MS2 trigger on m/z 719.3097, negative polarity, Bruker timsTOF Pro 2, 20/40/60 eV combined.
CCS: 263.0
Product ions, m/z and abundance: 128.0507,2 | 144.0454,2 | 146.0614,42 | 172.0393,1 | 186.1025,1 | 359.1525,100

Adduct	[2M-H]-
Neutral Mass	360.1586
Formula	C21H20N4O2
Precursor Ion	C42H39N8O4-
Fragments	359.1525 C21H19N4O2-, 146.0614 C9H8NO-
Name	N-[3-(3,5-dimethyl-1H-pyrazol-1-yl)phenyl]-2-oxo-1,2,3,4-tetrahydroquinoline-4-carboxamide
Smiles	Cc1cc(C)n(-c2cccc(NC(=O)C3CC(=O)Nc4ccccc43)c2)n1
